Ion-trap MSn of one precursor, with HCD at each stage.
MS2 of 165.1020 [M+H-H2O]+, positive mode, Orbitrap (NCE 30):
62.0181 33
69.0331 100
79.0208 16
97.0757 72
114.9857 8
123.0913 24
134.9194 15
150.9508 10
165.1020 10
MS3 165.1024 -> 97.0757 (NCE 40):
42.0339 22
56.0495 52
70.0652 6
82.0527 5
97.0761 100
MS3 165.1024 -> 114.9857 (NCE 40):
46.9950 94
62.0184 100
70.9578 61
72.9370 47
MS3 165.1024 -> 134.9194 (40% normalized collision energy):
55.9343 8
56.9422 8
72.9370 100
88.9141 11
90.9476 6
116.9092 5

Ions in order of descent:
C9H13N2O+ -(C4H4O)-> C5H9N2+
Question: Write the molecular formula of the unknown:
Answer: C9H14N2O2
Question: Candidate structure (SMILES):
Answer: C(C)(CC(=O)O)n1nc(C)cc1C
